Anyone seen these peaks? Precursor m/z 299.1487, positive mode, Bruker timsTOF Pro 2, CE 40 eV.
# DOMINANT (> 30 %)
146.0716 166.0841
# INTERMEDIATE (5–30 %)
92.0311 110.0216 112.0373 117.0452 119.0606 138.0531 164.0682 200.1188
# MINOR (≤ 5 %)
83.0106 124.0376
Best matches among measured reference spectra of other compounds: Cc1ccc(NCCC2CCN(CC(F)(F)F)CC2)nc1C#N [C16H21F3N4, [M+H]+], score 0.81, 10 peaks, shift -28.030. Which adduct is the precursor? [M+H]+. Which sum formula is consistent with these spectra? C14H17F3N4. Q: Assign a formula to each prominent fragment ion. 166.0841 C7H11F3N+; 146.0716 C8H8N3+; 138.0531 C5H7F3N+; 112.0373 C3H5F3N+; 110.0216 C3H3F3N+. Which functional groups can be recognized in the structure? tertiary amine, nitrile, pyridine, pyrrolidine, trifluoromethyl. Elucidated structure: c1(C)nc(NCC2CCN(CC(F)(F)F)C2)ccc1C#N.
